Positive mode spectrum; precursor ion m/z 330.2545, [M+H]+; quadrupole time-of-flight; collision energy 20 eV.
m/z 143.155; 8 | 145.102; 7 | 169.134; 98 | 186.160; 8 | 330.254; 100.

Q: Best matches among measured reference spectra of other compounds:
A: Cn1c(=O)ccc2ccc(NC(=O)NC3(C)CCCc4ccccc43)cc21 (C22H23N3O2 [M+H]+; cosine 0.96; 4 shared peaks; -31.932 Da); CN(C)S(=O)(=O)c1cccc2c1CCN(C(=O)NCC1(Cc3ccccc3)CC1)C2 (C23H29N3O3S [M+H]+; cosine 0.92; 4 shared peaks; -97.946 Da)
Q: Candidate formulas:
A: C20H31N3O (+1.6 ppm), C10H29F2N9O (+2.8 ppm), C19H36ClNO (-4.0 ppm), C13H28FN9 (+6.2 ppm), C17H35N3OS (-8.7 ppm); 8 CHNOPSFCl formulas within 10 ppm
Q: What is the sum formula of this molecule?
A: C20H31N3O
Q: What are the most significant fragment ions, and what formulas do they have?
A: 186.160 C9H20N3O+, 169.134 C9H17N2O+, 145.102 C11H13+, 143.155 C8H19N2+
Q: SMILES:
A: O=C(NCC1CCN(C(C)C)C1)NC1CCCc2ccc(C)cc21
